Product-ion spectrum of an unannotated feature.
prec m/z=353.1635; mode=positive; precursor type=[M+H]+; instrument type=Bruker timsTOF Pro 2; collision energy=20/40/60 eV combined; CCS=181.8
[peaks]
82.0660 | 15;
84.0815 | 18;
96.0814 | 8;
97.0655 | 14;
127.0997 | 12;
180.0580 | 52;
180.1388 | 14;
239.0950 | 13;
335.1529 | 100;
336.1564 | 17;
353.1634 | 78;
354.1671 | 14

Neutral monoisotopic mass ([M+H]+): 353.1635 - 1.0073 = 352.1562 Da
How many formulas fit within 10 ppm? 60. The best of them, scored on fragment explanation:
C18H25ClN2O3 +2.4 ppm, 83%
C17H25N2O4P +2.9 ppm, 83%
C16H21FN4O4 +4.4 ppm, 83%
The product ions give C18H25ClN2O3 and C17H25N2O4P the same support; formula: C18H25ClN2O3 (+2.4 ppm, RDBE 7).
Which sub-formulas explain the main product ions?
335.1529 C18H24ClN2O2+, loss of water (H2O)
239.0950 C12H16ClN2O+, loss of C6H10O2
180.1388 C11H18NO+, loss of C7H8ClNO2
180.0580 C10H11ClN+, loss of C8H15NO3
97.0655 C6H9O+, loss of C12H17ClN2O2
84.0815 C5H10N+, loss of C13H16ClNO3; tetrahydropyridinium (piperidine type)
82.0660 C5H8N+, loss of C13H18ClNO3
Assign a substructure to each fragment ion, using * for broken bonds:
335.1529 *C1(CN(C)C2CCCN(c3ccccc3Cl)C2=O)CCOCC1
239.0950 *N(C)C1CCCN(c2ccccc2Cl)C1=O
97.0655 *CC1(*)CCOCC1
Our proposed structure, C1CC(O)(CN(C)C2CCCN(c3ccccc3Cl)C2=O)CCO1, matches the formula C18H25ClN2O3.
